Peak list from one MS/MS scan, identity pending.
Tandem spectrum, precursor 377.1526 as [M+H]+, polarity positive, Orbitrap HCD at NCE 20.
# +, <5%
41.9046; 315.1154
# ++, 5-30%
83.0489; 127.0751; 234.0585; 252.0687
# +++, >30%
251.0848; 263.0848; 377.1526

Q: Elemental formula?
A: C19H24N2O4S
Q: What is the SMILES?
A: CCCn1ccc2sc(C)c(C(=O)N3CCC4(CC3)OCCO4)c2c1=O
Q: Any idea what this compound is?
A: 3-{1,4-DIOXA-8-AZASPIRO[4.5]DECANE-8-CARBONYL}-2-METHYL-5-PROPYL-4H,5H-THIENO[3,2-C]PYRIDIN-4-ONE
